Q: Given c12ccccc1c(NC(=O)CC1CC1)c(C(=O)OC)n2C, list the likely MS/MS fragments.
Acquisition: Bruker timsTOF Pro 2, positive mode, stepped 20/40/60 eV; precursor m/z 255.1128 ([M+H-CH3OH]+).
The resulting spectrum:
118.066	13
142.053	13	C9H6N2+
143.061	16	C9H7N2+
145.077	42	C9H9N2+
157.077	18	C10H9N2+
182.097	17
185.072	43	C11H9N2O+
199.123	40	C13H15N2+
213.066	35	C12H9N2O2+
227.119	60	C14H15N2O+
237.103	19	C15H13N2O+
255.114	100	C15H15N2O2+
CCS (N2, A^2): 155.3
